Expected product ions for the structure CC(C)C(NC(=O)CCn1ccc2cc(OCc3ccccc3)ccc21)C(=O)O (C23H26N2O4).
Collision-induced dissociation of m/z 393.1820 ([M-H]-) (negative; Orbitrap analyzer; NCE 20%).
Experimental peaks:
LARGE: 170.0808 [C8H12NO3-]. MEDIUM: 116.0706 [C5H10NO2-]	131.0366 [C8H5NO-]	222.0907 [C15H12NO-]	393.1799 [C23H25N2O4-]. SMALL: 126.0913 [C7H12NO-].
